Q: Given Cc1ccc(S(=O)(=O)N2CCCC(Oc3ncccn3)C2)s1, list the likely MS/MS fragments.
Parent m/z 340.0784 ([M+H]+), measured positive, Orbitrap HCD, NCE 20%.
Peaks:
{"MZ": [160.9724, 189.9988, 244.0459], "h": [9, 16, 100], "assignment": ["C5H5O2S2+", "C6H8NO2S2+", "C10H14NO2S2+"]}
